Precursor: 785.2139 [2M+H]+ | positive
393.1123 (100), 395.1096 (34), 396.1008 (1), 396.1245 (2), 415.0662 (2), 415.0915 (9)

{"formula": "C21H17ClN4O2", "instrument": "Bruker timsTOF Pro 2", "collision_energy": "20 eV", "ccs": "267.4"}
